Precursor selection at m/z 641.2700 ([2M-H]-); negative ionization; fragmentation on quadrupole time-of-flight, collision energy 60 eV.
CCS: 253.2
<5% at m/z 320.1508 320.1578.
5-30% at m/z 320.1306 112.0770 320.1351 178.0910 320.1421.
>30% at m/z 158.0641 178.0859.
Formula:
C17H23NO3S
Determine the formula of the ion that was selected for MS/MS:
C34H45N2O6S2-
For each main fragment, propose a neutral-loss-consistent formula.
178.0859 C10H12NO2-, 158.0641 C7H12NOS-, 112.0770 C6H10NO-
Structure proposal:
Cc1ccccc1C(CC(=O)O)NC(=O)CC1CCSCC1
